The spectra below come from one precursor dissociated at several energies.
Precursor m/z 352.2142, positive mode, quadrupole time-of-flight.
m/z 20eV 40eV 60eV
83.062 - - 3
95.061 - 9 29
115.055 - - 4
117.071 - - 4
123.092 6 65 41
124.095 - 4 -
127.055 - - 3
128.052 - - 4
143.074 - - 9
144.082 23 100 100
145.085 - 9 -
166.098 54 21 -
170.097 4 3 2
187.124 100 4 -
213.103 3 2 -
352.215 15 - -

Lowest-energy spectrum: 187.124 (C12H15N2+) on top. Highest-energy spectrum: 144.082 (C10H10N+) on top.
Q: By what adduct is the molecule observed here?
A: [M+H]+
Q: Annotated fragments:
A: 187.124 C12H15N2+, 166.098 C8H12N3O+, 144.082 C10H10N+, 123.092 C7H11N2+, 95.061 C5H7N2+
Q: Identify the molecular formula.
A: C20H25N5O
Q: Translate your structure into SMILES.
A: Cc1cc(CC(C)NC(=O)N2CCCn3c(cc4ccccc43)C2)n[nH]1
